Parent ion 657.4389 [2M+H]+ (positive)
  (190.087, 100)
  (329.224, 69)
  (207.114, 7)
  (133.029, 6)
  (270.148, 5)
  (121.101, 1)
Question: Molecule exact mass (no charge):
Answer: 328.2151
Question: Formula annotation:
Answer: C20H28N2O2
Question: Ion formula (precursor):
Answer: C40H57N4O4+
Question: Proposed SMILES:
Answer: O=C(c1cccc(C(=O)N(C)CC)c1)N1CCCC1C1CCCC1
Question: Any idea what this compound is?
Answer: 3-(2-cyclopentylpyrrolidine-1-carbonyl)-N-ethyl-N-methylbenzamide
Question: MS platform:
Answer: Bruker timsTOF Pro 2
Question: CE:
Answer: 60 eV
Question: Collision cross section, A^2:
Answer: 256.3
